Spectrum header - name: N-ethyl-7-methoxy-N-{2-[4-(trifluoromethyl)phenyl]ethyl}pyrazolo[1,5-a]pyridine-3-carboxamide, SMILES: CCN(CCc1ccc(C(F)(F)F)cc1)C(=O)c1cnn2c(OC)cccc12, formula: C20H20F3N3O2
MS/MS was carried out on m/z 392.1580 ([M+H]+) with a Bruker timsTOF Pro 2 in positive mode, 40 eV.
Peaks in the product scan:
strong (above 30% of base peak): 175.0509 [C9H7N2O2+]
medium (5-30%): 177.0664 [C9H9N2O2+] 173.0578 [C9H8F3+] 160.0274 [C8H4N2O2+] 153.0519 149.0719 147.0566 133.0451 [C9H6F+]
